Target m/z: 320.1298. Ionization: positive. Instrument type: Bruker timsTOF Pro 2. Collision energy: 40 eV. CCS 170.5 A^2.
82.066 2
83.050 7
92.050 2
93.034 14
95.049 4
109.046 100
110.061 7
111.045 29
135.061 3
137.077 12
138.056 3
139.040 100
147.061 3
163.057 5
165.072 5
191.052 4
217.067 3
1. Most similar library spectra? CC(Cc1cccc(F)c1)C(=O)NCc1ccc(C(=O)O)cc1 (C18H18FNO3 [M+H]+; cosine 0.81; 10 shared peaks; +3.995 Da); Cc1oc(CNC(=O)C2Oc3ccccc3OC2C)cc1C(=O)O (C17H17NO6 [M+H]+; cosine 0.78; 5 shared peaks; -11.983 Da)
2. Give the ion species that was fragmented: [M+H]+
3. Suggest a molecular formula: C17H18FNO4
4. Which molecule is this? 5-({2-[(3-fluorophenyl)methyl]propanamido}methyl)-3-methylfuran-2-carboxylic acid
5. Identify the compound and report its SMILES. Cc1cc(CNC(=O)C(C)Cc2cccc(F)c2)oc1C(=O)O
